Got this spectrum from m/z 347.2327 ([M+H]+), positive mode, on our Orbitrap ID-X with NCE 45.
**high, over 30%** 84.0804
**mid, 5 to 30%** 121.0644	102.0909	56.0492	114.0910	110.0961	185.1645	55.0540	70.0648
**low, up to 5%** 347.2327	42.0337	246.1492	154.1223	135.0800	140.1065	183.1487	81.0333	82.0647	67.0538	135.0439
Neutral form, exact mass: 346.2256
Which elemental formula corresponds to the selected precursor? C20H31N2O3+
Interpret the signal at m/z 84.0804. C5H10N+
State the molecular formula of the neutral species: C20H30N2O3
Output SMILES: COc1ccc(CCC(=O)N2CCC(N3CCC(OC)C3)CC2)cc1
